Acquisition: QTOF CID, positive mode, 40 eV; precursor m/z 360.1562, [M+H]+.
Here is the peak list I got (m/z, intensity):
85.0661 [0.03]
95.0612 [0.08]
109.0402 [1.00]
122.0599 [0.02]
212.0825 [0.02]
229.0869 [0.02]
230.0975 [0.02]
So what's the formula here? C18H21N3O5. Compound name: 2-{3-[3-methyl-1-(oxan-4-yl)-1H-pyrazole-5-amido]phenoxy}acetic acid. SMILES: Cc1cc(C(=O)Nc2cccc(OCC(=O)O)c2)n(C2CCOCC2)n1.
